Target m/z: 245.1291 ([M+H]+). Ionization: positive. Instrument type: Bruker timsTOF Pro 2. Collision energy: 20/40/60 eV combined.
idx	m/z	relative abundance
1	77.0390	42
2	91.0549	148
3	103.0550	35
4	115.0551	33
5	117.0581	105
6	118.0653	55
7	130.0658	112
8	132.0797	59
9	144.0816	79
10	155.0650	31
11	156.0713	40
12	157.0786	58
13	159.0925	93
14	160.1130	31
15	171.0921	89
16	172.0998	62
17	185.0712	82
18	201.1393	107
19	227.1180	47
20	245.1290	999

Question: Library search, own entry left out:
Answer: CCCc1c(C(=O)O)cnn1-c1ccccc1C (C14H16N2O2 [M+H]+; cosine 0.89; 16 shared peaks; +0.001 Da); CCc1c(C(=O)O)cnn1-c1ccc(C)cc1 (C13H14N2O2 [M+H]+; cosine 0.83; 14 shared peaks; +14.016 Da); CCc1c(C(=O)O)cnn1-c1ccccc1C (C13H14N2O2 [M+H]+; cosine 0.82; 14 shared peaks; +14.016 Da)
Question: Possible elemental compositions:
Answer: C9H19F3N2S (-1.1 ppm), C11H17FN2O3 (-2.0 ppm), C14H16N2O2 (+2.6 ppm), C13H21ClO2 (-4.9 ppm), C7H13FN8O (+9.0 ppm); 12 CHNOPSFCl formulas within 10 ppm
Question: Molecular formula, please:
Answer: C14H16N2O2
Question: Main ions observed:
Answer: 201.1393 C13H17N2+; 185.0712 C11H9N2O+; 171.0921 C11H11N2+; 159.0925 C10H11N2+; 91.0549 C7H7+
Question: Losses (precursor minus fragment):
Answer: CO2 (carbon dioxide) to 201.1393
Question: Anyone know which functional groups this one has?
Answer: carboxylic acid; benzene ring; pyrazole
Question: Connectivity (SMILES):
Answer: CCCc1c(C(=O)O)cnn1-c1ccc(C)cc1
